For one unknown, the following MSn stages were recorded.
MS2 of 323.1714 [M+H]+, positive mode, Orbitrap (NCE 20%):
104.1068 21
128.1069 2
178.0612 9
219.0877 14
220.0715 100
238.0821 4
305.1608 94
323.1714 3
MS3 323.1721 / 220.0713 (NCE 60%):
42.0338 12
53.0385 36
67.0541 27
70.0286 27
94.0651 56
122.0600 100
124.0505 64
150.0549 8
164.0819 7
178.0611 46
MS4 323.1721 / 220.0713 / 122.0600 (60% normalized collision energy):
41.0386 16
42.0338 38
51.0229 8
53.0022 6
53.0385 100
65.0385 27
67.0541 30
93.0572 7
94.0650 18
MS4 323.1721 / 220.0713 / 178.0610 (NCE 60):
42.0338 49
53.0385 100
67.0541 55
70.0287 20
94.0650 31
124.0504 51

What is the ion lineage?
C15H23N4O4+, minus C5H13NO gives C10H10N3O3+, minus C3H2N2O2 gives C7H8NO+
C15H23N4O4+, minus C5H13NO gives C10H10N3O3+, minus C2H2O gives C8H8N3O2+
{"formula": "C15H22N4O4", "smiles": "Cc1[nH]c2cc(=O)[nH]n2c(=O)c1CCC(=O)NC(CO)C(C)C"}
